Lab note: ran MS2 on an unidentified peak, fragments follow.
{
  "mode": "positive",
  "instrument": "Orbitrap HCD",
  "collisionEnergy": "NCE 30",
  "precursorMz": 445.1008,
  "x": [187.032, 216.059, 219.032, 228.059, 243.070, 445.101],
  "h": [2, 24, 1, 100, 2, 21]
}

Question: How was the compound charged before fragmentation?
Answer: [M+H]+
Question: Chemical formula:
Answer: C20H20N4O4S2
Question: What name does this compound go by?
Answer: 2,5-DIMETHOXY-N-({2-METHYL-6-PHENYLIMIDAZO[2,1-B][1,3,4]THIADIAZOL-5-YL}METHYL)BENZENE-1-SULFONAMIDE
Question: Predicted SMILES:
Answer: c1cc(OC)c(S(=O)(=O)NCc2c(-c3ccccc3)nc3sc(C)nn23)cc1OC
